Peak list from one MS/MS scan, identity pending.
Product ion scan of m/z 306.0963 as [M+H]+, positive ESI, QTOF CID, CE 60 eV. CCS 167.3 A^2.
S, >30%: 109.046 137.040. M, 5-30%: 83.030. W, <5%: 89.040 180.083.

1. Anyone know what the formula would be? C16H16FNO2S
2. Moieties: amide; benzene ring; aryl fluoride
3. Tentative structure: Cc1ccc(F)c(C(=O)NCCS(=O)c2ccccc2)c1
